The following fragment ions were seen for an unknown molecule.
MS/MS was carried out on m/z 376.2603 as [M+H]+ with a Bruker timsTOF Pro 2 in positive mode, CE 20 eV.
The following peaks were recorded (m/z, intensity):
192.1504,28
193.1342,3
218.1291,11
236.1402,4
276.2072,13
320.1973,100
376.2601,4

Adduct [M+H]+ -> M = 376.2603 - 1.0073 = 375.2530 Da
Formula: C21H33N3O3, +2.2 ppm, RDBE 7 (one of 21 candidates at 10 ppm).
Fragments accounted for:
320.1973 C17H26N3O3+, loss of butene (C4H8)
276.2072 C16H26N3O+, loss of a Boc group, as isobutene + CO2 (C5H8O2)
236.1402 C12H18N3O2+, loss of C9H16O
218.1291 C12H16N3O+, loss of C9H18O2
192.1504 C11H18N3+, loss of C10H16O3
Confirmed: CC(C)CC(=O)N(Cc1ccccn1)C1CCN(C(=O)OC(C)(C)C)CC1 (C21H33N3O3).
